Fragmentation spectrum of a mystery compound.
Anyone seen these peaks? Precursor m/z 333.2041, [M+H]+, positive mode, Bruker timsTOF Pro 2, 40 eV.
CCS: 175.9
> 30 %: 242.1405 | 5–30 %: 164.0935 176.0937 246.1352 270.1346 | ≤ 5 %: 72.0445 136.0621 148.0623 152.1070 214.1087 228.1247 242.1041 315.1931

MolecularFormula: C16H24N6O2. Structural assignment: C(C)n1cnc2c(N3CCCC(O)(CC(=O)N(C)C)C3)ncnc21.
